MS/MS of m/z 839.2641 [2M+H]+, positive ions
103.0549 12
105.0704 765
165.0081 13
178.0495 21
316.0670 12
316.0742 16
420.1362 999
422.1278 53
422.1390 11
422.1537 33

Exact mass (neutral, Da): 419.1279
What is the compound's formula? C21H20F3N3OS
Formula, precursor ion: C42H41F6N6O2S2+
Main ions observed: 105.0704 C8H9+
Determine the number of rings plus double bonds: 12
Connectivity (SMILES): O=C(c1cc2c(C)nn(Cc3ccc(C)cc3)c2s1)N1CC=C(C(F)(F)F)CC1
Instrument: Bruker timsTOF Pro 2
Collision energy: stepped 20/40/60 eV
CCS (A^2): 289.6
